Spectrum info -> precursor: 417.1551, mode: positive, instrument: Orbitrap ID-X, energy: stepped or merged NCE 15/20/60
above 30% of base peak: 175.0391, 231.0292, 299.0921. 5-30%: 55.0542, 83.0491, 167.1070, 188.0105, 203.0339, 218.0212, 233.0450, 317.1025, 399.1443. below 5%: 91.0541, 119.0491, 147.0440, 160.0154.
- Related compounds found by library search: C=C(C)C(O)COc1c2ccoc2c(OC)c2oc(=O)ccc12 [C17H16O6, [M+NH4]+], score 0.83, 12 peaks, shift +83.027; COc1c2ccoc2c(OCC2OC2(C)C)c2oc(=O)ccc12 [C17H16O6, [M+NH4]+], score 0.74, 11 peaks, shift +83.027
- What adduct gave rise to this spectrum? [M+H]+
- Which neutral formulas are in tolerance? C12H26Cl2F4N6O (-0.7 ppm), C22H24O8 (+1.7 ppm), C18H28F4O2S2 (+2.7 ppm); 89 CHNOPSFCl formulas within 5 ppm
- Deduce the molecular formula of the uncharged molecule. C22H24O8
- Which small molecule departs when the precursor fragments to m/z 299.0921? C5H10O3
- Structure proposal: CC=C(C)C(=O)OC(COc1c2occc2c(OC)c2ccc(=O)oc12)C(C)(C)O
- Identified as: [3-Hydroxy-1-(4-methoxy-7-oxofuro[3,2-g]chromen-9-yl)oxy-3-methylbutan-2-yl] (E)-2-methylbut-2-enoate
